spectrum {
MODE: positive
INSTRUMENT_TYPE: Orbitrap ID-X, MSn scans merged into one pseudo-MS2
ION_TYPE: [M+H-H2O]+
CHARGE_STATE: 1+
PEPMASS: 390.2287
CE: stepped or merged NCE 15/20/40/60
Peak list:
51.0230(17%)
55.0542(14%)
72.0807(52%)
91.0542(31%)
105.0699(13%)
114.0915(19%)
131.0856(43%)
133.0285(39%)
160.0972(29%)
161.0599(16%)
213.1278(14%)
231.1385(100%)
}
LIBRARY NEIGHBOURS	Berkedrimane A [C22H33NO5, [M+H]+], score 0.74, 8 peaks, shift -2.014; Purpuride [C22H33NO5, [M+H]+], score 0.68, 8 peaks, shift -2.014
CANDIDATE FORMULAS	C15H31ClFN9O (-1.0 ppm), C18H29F4N5O (+2.9 ppm), C22H33NO6 (+2.9 ppm); 24 CHNOPSFCl formulas within 5 ppm
FORMULA	C22H33NO6
FRAGMENTS	231.1385 C15H19O2+; 160.0972 C7H14NO3+; 133.0285 C8H5O2+; 131.0856 C10H11+; 114.0915 C6H12NO+; 91.0542 C7H7+; 72.0807 C4H10N+; 51.0230 C4H3+
DIAGNOSTIC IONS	72.0807 = valine immonium
SMILES	OC12COC(=O)C1=CCC1C(C)(C)CCC(OC(=O)C(NC(C)=O)C(C)C)C12C
NAME	Berkedrimane B
REPORTED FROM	Penicillium solitum
